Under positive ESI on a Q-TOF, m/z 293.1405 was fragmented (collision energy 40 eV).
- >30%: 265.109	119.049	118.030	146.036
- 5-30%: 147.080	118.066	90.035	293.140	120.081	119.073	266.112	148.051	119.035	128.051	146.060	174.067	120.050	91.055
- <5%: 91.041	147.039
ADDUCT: [M+H]+
FORMULA: C17H16N4O
SMILES: CCn1nnc2cc(C(=O)N3CCc4ccccc43)ccc21
